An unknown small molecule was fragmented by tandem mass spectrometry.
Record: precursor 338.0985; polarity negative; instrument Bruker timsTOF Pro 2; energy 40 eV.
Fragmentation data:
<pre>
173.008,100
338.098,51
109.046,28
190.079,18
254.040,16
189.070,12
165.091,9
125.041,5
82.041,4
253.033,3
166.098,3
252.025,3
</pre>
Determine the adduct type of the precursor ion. [M-H]-. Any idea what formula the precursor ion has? C15H17FN3O3S-. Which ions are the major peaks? 254.040 C10H9FN3O2S-; 173.008 C7H6FO2S-; 109.046 C7H6F-. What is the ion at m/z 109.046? C7H6F-. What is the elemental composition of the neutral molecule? C15H18FN3O3S. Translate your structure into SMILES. Cc1cc(F)cc(S(=O)(=O)Nc2ccnn2C2CCOCC2)c1.
